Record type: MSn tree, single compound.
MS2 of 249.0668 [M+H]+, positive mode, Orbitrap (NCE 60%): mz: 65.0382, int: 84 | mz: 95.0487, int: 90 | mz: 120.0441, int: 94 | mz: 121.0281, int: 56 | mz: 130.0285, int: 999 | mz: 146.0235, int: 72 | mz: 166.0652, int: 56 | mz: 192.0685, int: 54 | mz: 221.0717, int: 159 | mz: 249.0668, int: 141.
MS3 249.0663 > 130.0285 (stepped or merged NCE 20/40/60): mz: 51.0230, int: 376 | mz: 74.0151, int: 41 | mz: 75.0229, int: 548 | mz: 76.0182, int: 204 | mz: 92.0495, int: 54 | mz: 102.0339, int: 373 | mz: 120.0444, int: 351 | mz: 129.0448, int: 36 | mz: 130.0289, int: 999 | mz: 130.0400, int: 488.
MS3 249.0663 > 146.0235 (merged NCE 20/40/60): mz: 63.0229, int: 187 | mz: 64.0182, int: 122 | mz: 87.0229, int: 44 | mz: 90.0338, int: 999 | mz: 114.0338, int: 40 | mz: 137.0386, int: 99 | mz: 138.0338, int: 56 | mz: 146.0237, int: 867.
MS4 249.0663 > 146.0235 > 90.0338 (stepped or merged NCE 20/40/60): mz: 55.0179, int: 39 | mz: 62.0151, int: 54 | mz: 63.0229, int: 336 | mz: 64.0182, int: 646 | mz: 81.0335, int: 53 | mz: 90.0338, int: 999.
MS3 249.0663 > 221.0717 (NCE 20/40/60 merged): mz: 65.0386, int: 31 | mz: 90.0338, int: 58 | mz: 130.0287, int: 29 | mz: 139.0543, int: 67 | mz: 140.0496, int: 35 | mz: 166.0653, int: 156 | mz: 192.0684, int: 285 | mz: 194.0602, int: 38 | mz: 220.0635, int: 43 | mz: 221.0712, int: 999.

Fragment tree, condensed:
C15H9N2O2+ -(C7H5NO)-> C8H4NO+
C15H9N2O2+ -(CO)-> C14H9N2O+
Proposed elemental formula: C15H8N2O2
Which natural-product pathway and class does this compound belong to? Alkaloids; Anthranilic acid alkaloids; Quinazoline alkaloids
Structure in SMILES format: O=C1c2ccccc2-n2c1nc1ccccc1c2=O
Name: Tryptanthrin
